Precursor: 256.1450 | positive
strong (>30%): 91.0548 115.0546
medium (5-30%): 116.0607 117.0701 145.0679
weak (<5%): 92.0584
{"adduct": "[M+H]+", "formula": "C15H17N3O", "smiles": "C1CCc2cc(C(=O)Nc3c(C)n[nH]c3C)ccc21", "instrument": "Bruker timsTOF Pro 2", "collision_energy": "60 eV", "ccs": "172.3"}
